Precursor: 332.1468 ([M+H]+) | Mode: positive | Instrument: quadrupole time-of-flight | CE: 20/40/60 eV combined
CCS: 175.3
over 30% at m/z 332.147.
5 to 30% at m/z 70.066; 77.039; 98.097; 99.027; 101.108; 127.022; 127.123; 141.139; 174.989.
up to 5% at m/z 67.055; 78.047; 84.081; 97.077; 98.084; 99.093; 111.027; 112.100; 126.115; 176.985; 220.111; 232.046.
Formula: C14H25N3O2S2
Smiles: CCc1ccc(S(=O)(=O)NCC(C)N2CCN(C)CC2)s1
